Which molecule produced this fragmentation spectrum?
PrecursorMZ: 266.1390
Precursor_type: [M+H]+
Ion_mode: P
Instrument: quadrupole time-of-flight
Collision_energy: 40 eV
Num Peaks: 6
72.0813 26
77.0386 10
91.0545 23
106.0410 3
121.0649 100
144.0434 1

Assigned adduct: [M+H]+. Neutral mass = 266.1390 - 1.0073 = 265.1317 Da.
Taking C14H19NO4 from the 12 candidates at 10 ppm (+1.2 ppm error, RDBE 6).
Peak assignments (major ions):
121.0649 C8H9O+, loss of C6H11NO3
91.0545 C7H7+, loss of C7H13NO4; benzyl/tropylium
77.0386 C6H5+, loss of C8H15NO4; phenyl
72.0813 C4H10N+, loss of C10H10O4; valine immonium
Here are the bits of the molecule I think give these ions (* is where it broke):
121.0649 *Cc1cccc(OC)c1
91.0545 *Cc1cccc(*)c1
77.0386 *c1cccc(*)c1
72.0813 *NC(*)C(C)C
Top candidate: 2-[2-(3-methoxyphenyl)acetamido]-3-methylbutanoic acid, C14H19NO4, SMILES COc1cccc(CC(=O)NC(C(=O)O)C(C)C)c1
